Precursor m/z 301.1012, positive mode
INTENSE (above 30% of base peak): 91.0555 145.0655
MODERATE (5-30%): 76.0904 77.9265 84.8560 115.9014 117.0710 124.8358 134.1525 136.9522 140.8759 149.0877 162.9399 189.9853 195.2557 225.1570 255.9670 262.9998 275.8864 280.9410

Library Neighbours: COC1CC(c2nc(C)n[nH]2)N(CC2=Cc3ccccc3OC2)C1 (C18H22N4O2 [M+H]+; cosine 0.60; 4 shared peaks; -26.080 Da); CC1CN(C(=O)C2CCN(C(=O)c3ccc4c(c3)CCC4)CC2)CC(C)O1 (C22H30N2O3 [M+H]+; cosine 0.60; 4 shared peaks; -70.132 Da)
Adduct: [M+H]+
Formula: C16H16N2O2S
Smiles: CNC(=O)c1ccsc1NC(=O)c1ccc2c(c1)CCC2
Instrument: Bruker timsTOF Pro 2
Collision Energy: 20/40/60 eV combined
Ccs: 247.4
